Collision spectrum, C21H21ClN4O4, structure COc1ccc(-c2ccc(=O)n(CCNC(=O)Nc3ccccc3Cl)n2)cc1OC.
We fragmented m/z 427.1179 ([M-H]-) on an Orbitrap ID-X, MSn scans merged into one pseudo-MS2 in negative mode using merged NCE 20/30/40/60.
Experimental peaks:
Large, > 30 %: 90.0349 126.0114 131.0139 132.0217 146.0373 147.0451 173.0243 188.0478 216.0539 231.0774
Medium, 5–30 %: 41.0031 41.9980 103.0191 169.0172 201.0304
